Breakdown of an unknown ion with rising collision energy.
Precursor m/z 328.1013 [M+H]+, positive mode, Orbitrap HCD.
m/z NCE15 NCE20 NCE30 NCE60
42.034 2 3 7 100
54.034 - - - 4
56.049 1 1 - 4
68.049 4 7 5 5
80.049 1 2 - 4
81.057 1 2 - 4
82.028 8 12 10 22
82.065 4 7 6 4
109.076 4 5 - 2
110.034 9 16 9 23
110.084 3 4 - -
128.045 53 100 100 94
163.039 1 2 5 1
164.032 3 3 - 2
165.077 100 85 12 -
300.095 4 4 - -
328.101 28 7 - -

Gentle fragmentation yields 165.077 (C7H9N4O+) as the main ion, while stronger fragmentation makes 42.034 (C2H4N+) the main ion.
FORMULA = C13H12F3N5O2
SMILES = Cn1cc(C(=O)N2CC(Oc3ccnc(C(F)(F)F)c3)C2)nn1
